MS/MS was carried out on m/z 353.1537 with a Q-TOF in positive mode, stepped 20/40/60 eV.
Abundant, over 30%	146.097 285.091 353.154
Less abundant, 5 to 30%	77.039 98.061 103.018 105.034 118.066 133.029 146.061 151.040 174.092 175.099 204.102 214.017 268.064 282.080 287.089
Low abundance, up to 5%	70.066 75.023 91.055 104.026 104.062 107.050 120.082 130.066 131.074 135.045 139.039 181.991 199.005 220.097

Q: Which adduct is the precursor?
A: [M+H]+
Q: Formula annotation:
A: C17H24N2O4S
Q: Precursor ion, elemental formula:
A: C17H25N2O4S+
Q: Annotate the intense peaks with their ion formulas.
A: 285.091 C12H17N2O4S+; 214.017 C8H8NO4S+; 204.102 C12H14NO2+; 174.092 C11H12NO+; 146.097 C10H12N+
Q: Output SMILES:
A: COc1ccc(C(=O)N2CCCC2)cc1S(=O)(=O)NC1CCCC1
Q: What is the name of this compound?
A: N-cyclopentyl-2-methoxy-5-(pyrrolidine-1-carbonyl)benzene-1-sulfonamide
